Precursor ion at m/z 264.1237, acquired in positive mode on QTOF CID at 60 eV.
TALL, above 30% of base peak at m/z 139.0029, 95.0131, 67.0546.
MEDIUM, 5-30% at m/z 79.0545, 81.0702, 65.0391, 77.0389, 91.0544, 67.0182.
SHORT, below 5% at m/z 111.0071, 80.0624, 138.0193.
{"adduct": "[M+H]+", "neutral_mass": "263.1158", "precursor_ion": "C14H18NO4+", "fragments": "139.0029 C6H3O4+, 95.0131 C5H3O2+, 81.0702 C6H9+, 79.0545 C6H7+, 67.0546 C5H7+", "formula": "C14H17NO4", "rdbe": "7", "groups": "carboxylic acid, amide, piperidine, furan", "smiles": "O=C(O)c1ccc(C(=O)N2CCCC3CCCC32)o1", "name": "5-{octahydro-1H-cyclopenta[b]pyridine-1-carbonyl}furan-2-carboxylic acid"}
